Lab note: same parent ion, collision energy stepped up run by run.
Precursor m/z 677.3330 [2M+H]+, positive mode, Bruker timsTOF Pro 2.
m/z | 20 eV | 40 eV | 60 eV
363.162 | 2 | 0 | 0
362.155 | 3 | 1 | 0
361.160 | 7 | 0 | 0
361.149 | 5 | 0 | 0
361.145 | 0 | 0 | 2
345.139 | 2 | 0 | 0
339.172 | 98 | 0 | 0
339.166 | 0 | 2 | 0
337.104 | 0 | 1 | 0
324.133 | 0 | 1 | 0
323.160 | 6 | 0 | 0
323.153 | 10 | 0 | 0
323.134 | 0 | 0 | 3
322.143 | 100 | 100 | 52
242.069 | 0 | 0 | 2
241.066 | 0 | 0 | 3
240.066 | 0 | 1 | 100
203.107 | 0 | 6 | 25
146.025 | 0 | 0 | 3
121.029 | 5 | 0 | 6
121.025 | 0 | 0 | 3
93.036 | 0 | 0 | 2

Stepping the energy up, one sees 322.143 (C20H20NO3+) lose its lead to 240.066 (C14H10NO3+).
Question: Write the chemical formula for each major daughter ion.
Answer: 339.172 C20H23N2O3+; 322.143 C20H20NO3+; 240.066 C14H10NO3+; 203.107 C13H15O2+
Question: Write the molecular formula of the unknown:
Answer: C20H22N2O3
Question: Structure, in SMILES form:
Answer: NC(=O)c1ccccc1NC(=O)c1cccc(OC2CCCCC2)c1
